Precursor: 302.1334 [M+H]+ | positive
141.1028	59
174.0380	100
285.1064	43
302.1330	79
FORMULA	C16H19N3OS
PRECURSOR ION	C16H20N3OS+
FRAGMENTS	285.1064 C16H17N2OS+; 174.0380 C10H8NS+; 141.1028 C7H13N2O+
SMILES	c1cccc(-c2cnc(CN3CCC(C(N)=O)CC3)s2)c1
INSTRUMENT	Bruker timsTOF Pro 2
COLLISION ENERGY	20 eV
CCS	174.8
